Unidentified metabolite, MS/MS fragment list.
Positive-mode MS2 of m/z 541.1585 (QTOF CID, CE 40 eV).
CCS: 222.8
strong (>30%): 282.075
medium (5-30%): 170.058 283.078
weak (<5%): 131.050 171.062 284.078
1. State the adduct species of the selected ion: [2M+Na]+
2. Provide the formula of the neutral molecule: C14H13NO4
3. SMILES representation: O=C(O)C1(C(=O)NCc2cc3ccccc3o2)CC1
